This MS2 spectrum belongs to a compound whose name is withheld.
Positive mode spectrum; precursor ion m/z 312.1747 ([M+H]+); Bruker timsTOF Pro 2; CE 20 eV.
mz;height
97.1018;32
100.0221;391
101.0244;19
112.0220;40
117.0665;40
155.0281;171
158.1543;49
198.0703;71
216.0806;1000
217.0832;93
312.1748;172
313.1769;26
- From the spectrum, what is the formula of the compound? C15H25N3O2S
- Structure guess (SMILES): Cc1ncsc1CNC(=O)NCCOC1CCCCC1C
